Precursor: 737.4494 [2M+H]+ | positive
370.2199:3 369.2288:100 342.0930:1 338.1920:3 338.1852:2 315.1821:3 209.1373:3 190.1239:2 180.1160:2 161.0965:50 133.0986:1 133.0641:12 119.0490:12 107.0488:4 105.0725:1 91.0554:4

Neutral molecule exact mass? 368.2212
Deduce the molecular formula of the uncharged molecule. C21H28N4O2
Report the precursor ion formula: C42H57N8O4+
What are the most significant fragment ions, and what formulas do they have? 369.2288 C21H29N4O2+, 161.0965 C11H13O+, 119.0490 C8H7O+
What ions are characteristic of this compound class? 91.0554 = benzyl/tropylium
Connectivity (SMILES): CN1C(=O)CC(CNCc2ccccc2OCC2CC2)C1c1cnn(C)c1
Instrument: Bruker timsTOF Pro 2
Which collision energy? 20/40/60 eV combined
Collision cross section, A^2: 276.1
